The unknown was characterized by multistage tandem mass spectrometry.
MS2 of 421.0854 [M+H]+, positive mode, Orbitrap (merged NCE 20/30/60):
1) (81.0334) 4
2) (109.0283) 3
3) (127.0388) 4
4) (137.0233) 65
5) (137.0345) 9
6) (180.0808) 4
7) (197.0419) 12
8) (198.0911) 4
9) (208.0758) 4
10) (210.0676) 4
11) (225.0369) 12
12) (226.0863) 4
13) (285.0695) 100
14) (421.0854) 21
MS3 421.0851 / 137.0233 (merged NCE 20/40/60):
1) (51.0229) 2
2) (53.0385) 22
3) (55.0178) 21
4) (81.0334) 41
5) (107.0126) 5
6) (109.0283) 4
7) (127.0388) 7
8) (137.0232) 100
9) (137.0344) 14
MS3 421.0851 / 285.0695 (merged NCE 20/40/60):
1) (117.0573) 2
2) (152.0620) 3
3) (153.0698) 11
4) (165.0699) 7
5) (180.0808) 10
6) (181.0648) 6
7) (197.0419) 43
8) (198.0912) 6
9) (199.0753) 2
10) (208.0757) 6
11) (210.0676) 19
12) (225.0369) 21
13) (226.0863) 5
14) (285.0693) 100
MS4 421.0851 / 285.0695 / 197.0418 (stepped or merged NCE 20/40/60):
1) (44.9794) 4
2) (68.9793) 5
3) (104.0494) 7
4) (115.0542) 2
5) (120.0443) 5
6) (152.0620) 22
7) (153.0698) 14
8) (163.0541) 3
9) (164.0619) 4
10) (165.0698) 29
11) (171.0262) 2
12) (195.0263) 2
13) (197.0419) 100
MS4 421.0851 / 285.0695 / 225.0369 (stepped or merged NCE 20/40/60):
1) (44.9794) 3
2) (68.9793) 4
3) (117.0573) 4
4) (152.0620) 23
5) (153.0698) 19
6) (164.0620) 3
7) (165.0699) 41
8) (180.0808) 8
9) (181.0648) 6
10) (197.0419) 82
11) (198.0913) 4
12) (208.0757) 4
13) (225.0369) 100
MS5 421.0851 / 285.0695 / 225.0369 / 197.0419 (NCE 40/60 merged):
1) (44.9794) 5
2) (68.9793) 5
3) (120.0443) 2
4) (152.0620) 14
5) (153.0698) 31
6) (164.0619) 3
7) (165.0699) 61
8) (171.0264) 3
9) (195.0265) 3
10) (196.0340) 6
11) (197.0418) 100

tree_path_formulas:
C22H17N2O5S+, minus C15H12N2O2S gives C7H5O3+
C22H17N2O5S+, minus C7H4O3 gives C15H13N2O2S+, minus CH4N2O gives C14H9OS+, minus CO gives C13H9S+
Assigned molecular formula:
C22H16N2O5S
What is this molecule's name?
COH29
Suggested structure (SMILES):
O=C(Nc1nc(-c2ccc(O)c(O)c2)c(-c2ccccc2)s1)c1ccc(O)c(O)c1
